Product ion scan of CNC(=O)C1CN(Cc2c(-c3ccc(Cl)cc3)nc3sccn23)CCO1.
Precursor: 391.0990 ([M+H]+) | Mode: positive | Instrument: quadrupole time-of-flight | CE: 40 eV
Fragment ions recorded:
STRONG, > 30 %: [247.0100]
MEDIUM, 5–30 %: [157.0982; 211.0339; 212.0413; 219.9989; 235.0102]
CCS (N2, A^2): 190.5
